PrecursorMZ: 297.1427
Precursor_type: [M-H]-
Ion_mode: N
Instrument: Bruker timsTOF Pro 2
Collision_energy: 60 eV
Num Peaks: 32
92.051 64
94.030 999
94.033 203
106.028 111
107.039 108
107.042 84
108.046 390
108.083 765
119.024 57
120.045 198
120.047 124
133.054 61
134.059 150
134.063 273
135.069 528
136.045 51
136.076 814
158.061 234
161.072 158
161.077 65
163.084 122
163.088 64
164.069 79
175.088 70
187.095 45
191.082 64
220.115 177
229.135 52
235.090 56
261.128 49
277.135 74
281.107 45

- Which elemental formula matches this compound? C15H20F2N2O2
- Structure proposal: CC(C)c1cc(C(=O)N2CCC(F)(F)C(C)C2)cc(O)n1
